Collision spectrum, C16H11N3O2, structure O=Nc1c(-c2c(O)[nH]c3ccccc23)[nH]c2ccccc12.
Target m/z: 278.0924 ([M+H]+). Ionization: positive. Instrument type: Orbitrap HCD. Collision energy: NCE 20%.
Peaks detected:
STRONG (> 30 %)	260.0821, 261.0898, 278.0926
WEAK (≤ 5 %)	46.0651, 233.0950, 262.0738
